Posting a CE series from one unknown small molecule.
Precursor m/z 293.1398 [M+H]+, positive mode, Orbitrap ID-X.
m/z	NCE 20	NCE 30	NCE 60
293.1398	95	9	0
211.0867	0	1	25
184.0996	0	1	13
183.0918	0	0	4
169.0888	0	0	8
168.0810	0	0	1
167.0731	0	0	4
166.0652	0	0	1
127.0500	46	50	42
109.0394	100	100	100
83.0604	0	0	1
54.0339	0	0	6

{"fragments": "211.0867 C13H11N2O+; 184.0996 C12H12N2+; 109.0394 C5H5N2O+", "formula": "C17H16N4O", "smiles": "Cn1ccc(C(=O)Nc2ccc(Cc3ccncc3)cc2)n1"}
